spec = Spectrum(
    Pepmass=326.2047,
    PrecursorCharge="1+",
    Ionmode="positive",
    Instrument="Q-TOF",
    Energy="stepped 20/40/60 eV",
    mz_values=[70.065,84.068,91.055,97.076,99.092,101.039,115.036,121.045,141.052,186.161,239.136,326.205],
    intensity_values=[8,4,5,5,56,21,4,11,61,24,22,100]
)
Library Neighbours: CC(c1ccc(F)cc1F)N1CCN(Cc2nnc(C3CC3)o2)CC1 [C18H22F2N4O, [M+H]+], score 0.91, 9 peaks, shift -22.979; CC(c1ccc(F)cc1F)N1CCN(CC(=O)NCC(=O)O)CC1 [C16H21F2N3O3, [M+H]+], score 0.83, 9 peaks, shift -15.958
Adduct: [M+H]+
Formula: C17H25F2N3O
Smiles: CC(C)NC(=O)CN1CCN(C(C)c2cccc(F)c2F)CC1
